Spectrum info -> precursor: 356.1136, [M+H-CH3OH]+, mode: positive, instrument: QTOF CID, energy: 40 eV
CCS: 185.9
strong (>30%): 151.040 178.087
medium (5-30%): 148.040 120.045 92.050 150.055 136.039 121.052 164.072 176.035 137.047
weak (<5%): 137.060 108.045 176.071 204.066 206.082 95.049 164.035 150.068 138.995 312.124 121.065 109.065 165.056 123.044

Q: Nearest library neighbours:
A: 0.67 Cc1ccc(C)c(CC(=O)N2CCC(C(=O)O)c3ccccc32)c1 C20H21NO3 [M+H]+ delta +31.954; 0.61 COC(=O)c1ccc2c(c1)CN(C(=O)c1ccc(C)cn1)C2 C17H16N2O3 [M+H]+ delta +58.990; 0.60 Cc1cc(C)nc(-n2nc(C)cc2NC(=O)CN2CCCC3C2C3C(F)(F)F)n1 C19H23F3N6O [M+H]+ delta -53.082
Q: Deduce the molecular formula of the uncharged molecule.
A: C20H21NO7
Q: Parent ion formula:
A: C19H18NO6+
Q: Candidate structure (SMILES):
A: COC(=O)c1ccc(OC)cc1OCC(=O)Nc1ccc2c(c1)OCCCO2
